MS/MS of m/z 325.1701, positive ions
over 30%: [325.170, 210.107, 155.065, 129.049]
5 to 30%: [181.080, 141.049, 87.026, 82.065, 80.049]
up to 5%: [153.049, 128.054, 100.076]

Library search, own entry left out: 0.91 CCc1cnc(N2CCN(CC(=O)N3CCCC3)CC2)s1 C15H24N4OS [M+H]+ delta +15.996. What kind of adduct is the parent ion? [M+H]+. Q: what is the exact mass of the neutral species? 324.1620. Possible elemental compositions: C12H22F6N2O (-2.5 ppm), C15H24N4O2S (+2.5 ppm), C14H26ClFN2O3 (+3.8 ppm), C14H28O6S (+6.7 ppm), C17H25ClN2O2 (+7.3 ppm); 32 CHNOPSFCl formulas within 10 ppm. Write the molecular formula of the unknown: C15H24N4O2S. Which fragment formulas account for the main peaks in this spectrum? 210.107 C10H16N3S+, 155.065 C7H11N2S+, 129.049 C5H9N2S+, 82.065 C5H8N+, 80.049 C5H6N+. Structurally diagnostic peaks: 100.076 = methylene-morpholinium. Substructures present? amide, tertiary amine, piperazine, morpholine, thiazole. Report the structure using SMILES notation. Cc1nc(N2CCN(CC(=O)N3CCOCC3)CC2)sc1C. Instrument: Bruker timsTOF Pro 2. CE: 20/40/60 eV combined. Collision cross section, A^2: 178.3.
